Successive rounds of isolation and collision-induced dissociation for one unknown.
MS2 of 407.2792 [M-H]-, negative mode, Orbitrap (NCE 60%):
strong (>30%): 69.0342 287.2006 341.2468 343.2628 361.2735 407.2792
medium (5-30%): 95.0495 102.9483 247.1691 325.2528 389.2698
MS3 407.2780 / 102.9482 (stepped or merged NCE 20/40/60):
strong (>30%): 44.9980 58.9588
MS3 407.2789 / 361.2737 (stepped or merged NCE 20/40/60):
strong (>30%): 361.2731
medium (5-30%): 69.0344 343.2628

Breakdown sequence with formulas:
C24H39O5-, minus CH2O2 gives C23H37O3-
formula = C24H40O5
class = Bile acids, alcohols and derivatives
np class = Terpenoids > Steroids > Cholane steroids
smiles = CC(CCC(=O)O)C1CCC2C3C(O)CC4CC(O)CCC4(C)C3CC(O)C12C
